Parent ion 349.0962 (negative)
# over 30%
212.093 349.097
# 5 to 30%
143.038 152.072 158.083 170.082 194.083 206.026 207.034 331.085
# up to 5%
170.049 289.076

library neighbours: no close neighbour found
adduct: [M-H]-
formula: C17H19ClN2O4
fragments: 331.085 C17H16ClN2O3-; 289.076 C15H14ClN2O2-; 207.034 C10H8ClN2O-; 194.083 C10H12NO3-; 170.082 C8H12NO3-; 170.049 C10H6N2O-; 158.083 C7H12NO3-; 152.072 C8H10NO2-
neutral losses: H2O (water) to 331.085, C2H4O2 (acetic acid) to 289.076
rdbe: 9
smiles: O=C(O)CC1(NCc2cc(-c3ccc(Cl)cc3)no2)CCOCC1
instrument: Bruker timsTOF Pro 2
collision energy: stepped 20/40/60 eV
ccs: 186.2
